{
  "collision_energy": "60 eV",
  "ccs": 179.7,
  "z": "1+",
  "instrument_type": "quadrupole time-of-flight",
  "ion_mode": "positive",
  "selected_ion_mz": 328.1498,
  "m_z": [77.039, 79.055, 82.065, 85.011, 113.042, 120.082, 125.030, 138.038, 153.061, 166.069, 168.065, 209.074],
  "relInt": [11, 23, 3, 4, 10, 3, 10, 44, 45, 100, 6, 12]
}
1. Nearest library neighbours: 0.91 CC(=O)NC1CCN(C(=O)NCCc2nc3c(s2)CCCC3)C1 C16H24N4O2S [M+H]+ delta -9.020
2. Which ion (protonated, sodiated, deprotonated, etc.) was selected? [M+H]+
3. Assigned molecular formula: C15H22FN3O2S
4. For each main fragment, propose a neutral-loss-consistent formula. 209.074 C10H13N2OS+; 153.061 C8H11NS+; 125.030 C6H7NS+
5. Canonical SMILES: O=C(NCCc1nc2c(s1)CCCC2)N1CCC(F)(CO)C1
6. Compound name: 3-fluoro-3-(hydroxymethyl)-N-[2-(4,5,6,7-tetrahydro-1,3-benzothiazol-2-yl)ethyl]pyrrolidine-1-carboxamide
